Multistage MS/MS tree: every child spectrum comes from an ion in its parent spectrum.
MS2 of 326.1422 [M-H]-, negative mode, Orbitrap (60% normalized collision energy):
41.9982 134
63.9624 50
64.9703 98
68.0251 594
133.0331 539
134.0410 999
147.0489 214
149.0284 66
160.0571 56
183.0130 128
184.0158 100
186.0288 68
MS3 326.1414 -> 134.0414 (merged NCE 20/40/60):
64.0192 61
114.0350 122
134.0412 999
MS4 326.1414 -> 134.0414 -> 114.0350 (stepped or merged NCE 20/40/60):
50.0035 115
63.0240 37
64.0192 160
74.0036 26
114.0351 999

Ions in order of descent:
C17H17FN5O- -(C9H12N4O)-> C8H5FN- -(FH)-> C8H4N-
So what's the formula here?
C17H18FN5O
Structure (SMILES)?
O=C(c1cc2cc(F)ccc2[nH]1)N1CCCC(Cn2ccnn2)C1
